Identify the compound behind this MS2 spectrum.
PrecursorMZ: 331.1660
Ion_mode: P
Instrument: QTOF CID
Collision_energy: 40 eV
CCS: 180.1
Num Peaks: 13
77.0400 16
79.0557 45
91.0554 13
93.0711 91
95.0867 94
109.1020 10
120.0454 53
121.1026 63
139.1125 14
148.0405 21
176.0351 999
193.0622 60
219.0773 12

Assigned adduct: [M+H]+. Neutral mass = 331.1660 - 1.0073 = 330.1587 Da.
A 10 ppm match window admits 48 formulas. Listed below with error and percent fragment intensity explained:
C11H22N8O2S +0.2 ppm, 100%
C18H22N2O4 +2.3 ppm, 100%
C13H23ClN6O2 +4.9 ppm, 99%
C12H23N6O3P +5.4 ppm, 100%
Equal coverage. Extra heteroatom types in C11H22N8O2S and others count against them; C18H22N2O4 stands (+2.3 ppm, RDBE 9).
How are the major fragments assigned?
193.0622 C9H9N2O3+, loss of C9H14O
176.0351 C9H6NO3+, loss of C9H17NO
121.1026 C9H13+, loss of C9H10N2O4
120.0454 C7H6NO+, loss of C11H17NO3
95.0867 C7H11+, loss of C11H12N2O4
93.0711 C7H9+, loss of C11H14N2O4
79.0557 C6H7+, loss of C12H16N2O4
Structure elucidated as Cn1c(=O)oc2c(C(=O)NC3CCOC4(CCCC4)C3)cccc21; its formula is C18H22N2O4.
